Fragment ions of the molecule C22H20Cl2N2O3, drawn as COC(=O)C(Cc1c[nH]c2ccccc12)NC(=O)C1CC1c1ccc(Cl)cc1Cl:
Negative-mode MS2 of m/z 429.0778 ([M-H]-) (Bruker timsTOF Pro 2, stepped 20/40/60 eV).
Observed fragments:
over 30%	300.0200 [C13H12Cl2NO3-], 267.9942 [C12H8Cl2NO2-]
5 to 30%	429.0774 [C22H19Cl2N2O3-], 184.9931 [C9H7Cl2-], 149.0158 [C9H6Cl-]
up to 5%	232.0165 [C12H7ClNO2-], 158.9759 [C7H5Cl2-], 239.9984 [C11H8Cl2NO-]
Collision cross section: 198.1
